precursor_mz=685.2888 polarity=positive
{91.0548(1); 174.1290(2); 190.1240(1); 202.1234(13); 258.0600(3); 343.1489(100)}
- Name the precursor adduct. [2M+H]+
- Deduce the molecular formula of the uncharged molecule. C19H22N2O2S
- Assign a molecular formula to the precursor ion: C38H45N4O4S2+
- Interpreted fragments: 202.1234 C13H16NO+
- SMILES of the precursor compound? O=C(Cc1ccsc1)NCc1ccc(C(=O)N2CCCCC2)cc1
- Identity: N-{[4-(piperidine-1-carbonyl)phenyl]methyl}-2-(thiophen-3-yl)acetamide
- Instrument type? Bruker timsTOF Pro 2
- Which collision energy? stepped 20/40/60 eV
- CCS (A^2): 253.8
